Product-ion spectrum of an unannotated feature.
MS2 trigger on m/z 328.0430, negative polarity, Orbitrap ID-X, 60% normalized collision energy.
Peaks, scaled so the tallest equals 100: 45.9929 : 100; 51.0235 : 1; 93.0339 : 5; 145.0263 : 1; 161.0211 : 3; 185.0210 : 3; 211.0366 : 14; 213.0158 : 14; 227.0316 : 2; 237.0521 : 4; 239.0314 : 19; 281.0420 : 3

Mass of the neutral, [M-H]- basis: 328.0430 + 1.0073 = 329.0503 Da
Elemental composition C14H10F3NO5 (-2.5 ppm, RDBE 9), picked from 40 formulas within 5 ppm.
What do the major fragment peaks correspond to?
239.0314 C12H6F3O2-, loss of C2H3NO3
237.0521 C13H8F3O-, loss of CHNO4
93.0339 C6H5O-, loss of C8H4F3NO4
45.9929 NO2-, loss of C14H9F3O3
This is Nitisinone (C14H10F3NO5): O=C1CCCC(=O)C1C(=O)c1ccc(C(F)(F)F)cc1[N+](=O)[O-]
Which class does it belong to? Carbonyl compounds
